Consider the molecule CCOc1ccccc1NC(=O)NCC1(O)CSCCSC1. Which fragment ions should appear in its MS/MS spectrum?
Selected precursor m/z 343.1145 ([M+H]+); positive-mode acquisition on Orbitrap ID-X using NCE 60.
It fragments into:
HIGH (30-100%): 70.065 [C4H8N+],99.026 [C5H7S+],116.982 [C4H5S2+],145.014 [C6H9S2+] | MID (5-30%): 56.049 [C3H6N+],61.010 [C2H5S+],85.010 [C4H5S+],104.982 [C3H5S2+],109.052 [C6H7NO+],110.060 [C6H8NO+],111.026 [C6H7S+],136.039 [C7H6NO2+],138.091 [C8H12NO+] | LOW (0-5%): 65.038 [C5H5+],84.002 [C4H4S+],102.967 [C3H3S2+],112.034 [C6H8S+]
